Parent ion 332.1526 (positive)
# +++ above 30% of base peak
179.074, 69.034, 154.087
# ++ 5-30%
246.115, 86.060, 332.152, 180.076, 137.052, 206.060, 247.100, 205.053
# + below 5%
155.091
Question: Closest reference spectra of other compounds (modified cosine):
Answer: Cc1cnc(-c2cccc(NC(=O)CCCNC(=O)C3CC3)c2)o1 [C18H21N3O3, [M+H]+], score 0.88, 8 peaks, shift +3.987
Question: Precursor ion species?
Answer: [M+H]+
Question: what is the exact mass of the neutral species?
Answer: 331.1445
Question: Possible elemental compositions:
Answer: C15H25NO5S (-0.1 ppm), C16H18FN5O2 (+2.6 ppm), C16H21N5OS (-4.1 ppm), C9H23F2N7S2 (+8.7 ppm), C13H19F6N3 (-9.0 ppm); 45 CHNOPSFCl formulas within 10 ppm
Question: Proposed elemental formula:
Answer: C16H18FN5O2
Question: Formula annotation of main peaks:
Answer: 179.074 C8H8FN4+, 154.087 C8H12NO2+, 69.034 C4H5O+
Question: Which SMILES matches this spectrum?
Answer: O=C(CCCNC(=O)C1CC1)Nc1nc(-c2ccccc2F)n[nH]1
Question: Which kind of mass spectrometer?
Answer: Bruker timsTOF Pro 2
Question: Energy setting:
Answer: stepped 20/40/60 eV
Question: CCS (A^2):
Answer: 176.3
